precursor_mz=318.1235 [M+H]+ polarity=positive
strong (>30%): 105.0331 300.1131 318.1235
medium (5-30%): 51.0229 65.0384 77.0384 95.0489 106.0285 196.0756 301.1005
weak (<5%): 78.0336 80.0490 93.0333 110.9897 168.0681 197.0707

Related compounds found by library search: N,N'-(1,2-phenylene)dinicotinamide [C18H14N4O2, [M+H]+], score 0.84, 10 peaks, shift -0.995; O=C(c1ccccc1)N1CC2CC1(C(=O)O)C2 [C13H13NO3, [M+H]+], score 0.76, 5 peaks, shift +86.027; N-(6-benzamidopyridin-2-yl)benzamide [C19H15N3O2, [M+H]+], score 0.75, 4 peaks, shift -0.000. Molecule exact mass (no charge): 317.1164. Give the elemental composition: C19H15N3O2. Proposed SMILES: O=C(Nc1ccc(NC(=O)c2cccnc2)cc1)c1ccccc1. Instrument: Orbitrap ID-X, MSn scans merged into one pseudo-MS2. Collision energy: merged NCE 15/20/40/45/60.
